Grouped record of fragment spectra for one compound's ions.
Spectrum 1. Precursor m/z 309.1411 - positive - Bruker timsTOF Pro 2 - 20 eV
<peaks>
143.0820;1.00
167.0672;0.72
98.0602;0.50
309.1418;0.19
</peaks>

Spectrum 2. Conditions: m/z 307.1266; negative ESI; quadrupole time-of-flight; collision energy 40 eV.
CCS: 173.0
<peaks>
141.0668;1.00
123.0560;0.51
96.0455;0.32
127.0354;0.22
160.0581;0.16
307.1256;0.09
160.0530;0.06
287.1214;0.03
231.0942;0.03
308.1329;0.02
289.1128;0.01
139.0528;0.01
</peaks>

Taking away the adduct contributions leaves 308.1338 from 309.1411 as [M+H]+, 308.1339 from 307.1266 as [M-H]-.
Formula	C16H18F2N2O2
Fragments	from the [M-H]- precursor, 141.0668 C6H9N2O2-; 127.0354 C7H5F2-; 123.0560 C6H7N2O-; 96.0455 C5H6NO-
Smiles	O=C1CCCC(C(=O)NC2CCCc3c(F)cc(F)cc32)N1
